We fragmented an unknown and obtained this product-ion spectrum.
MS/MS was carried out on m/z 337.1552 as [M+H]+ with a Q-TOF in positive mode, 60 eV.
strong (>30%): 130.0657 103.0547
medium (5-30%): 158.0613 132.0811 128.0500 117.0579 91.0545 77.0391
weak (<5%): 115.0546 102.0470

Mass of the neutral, [M+H]+ basis: 337.1552 - 1.0073 = 336.1479 Da
Got 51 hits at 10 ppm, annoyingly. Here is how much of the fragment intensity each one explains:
C13H20N8OS -0.5 ppm, 100%
C20H20N2O3 +1.6 ppm, 100%
C17H21FN2O4 -1.8 ppm, 100%
Rather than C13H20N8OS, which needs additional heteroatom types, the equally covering C20H20N2O3 is selected (+1.6 ppm, RDBE 12).
Fragment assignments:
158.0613 C10H8NO+, loss of C10H13NO2
132.0811 C9H10N+, loss of C11H11NO3
130.0657 C9H8N+, loss of C11H13NO3
128.0500 C9H6N+, loss of C11H15NO3
117.0579 C8H7N+, loss of C12H14NO3
103.0547 C8H7+, loss of C12H14N2O3
91.0545 C7H7+, loss of C13H14N2O3; benzyl/tropylium
77.0391 C6H5+, loss of C14H16N2O3; phenyl
Give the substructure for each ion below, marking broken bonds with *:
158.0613 *C(=O)c1cccc2c1ccn2C
132.0811 *c1cccc2c1ccn2C
130.0657 *c1cccc2c1ccn2C
128.0500 *c1cccc2c1ccn2C
Note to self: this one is CC(Cc1ccc(NC(=O)c2cccc3c2ccn3C)cc1)C(=O)O, C20H20N2O3.
